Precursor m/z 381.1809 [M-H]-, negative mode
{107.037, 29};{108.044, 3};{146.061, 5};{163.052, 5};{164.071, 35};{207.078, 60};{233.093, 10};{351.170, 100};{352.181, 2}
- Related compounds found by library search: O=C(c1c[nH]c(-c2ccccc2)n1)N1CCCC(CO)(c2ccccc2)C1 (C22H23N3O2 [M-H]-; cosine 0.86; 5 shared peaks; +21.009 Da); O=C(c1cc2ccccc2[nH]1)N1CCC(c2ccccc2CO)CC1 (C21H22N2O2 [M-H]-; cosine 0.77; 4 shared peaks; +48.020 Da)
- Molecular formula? C22H26N2O4
- Annotated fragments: 351.170 C21H23N2O3-; 207.078 C10H11N2O3-; 164.071 C9H10NO2-
- What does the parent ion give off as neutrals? CH2O (formaldehyde) to 351.170
- Assigned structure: CCC(=O)Nc1ccc(O)c(C(=O)N2CCCC(CO)(c3ccccc3)C2)c1
- Instrument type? Bruker timsTOF Pro 2
- Which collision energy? 40 eV
- CCS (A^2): 199.3
